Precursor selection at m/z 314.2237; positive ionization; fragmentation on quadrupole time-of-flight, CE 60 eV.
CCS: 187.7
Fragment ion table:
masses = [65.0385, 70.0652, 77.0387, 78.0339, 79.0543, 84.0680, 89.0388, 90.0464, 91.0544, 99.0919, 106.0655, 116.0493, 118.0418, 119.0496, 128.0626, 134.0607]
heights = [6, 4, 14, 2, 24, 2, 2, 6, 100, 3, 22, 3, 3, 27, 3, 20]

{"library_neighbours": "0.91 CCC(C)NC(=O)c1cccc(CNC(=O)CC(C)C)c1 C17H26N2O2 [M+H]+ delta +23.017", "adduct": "[M+H]+", "formula": "C19H27N3O", "rdbe": "8", "smiles": "c1c(CN2CCN(C)CC2)cccc1C(=O)NC1CC=CCC1"}
